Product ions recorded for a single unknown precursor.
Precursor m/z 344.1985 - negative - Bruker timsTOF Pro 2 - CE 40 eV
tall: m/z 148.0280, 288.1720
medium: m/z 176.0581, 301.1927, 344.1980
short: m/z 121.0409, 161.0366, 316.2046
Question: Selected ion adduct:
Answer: [M-H]-
Question: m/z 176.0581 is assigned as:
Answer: C9H8N2O2-
Question: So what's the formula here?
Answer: C19H27N3O3
Question: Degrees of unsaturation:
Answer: 8
Question: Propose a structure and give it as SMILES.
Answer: CC1Oc2ccc(NC(=O)C(C(C)C)N3CCCCC3)cc2NC1=O
